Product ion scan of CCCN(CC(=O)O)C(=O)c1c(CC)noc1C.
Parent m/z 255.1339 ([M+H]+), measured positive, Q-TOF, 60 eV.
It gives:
over 30%: 68.014 [C3H2NO+] 96.046 [C5H6NO+]. 5 to 30%: 68.050 [C4H6N+] 98.059 [C5H8NO+] 110.061 [C6H8NO+]. up to 5%: 79.018 [C5H3O+] 81.034 [C5H5O+] 82.053 82.066 [C5H8N+] 92.050 [C6H6N+] 98.082 105.046 [C6H5N2+] 111.056 117.059 129.045 138.055 [C7H8NO2+].
Collision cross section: 156.7
